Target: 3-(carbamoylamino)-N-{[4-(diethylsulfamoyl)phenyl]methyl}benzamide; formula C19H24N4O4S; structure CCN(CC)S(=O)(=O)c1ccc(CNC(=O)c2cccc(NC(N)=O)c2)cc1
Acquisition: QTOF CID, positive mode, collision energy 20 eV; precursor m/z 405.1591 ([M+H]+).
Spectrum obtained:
Peak: 362.1535 / 100
Peak: 388.1326 / 42
Peak: 364.1532 / 9
Peak: 405.1589 / 8
Peak: 139.0563 / 7
Peak: 402.1285 / 5
Peak: 390.1297 / 4
Peak: 163.0510 / 4
Peak: 225.1021 / 3
Peak: 72.0809 / 3
Peak: 251.0810 / 3
Peak: 332.0729 / 2
CCS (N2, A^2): 189.2
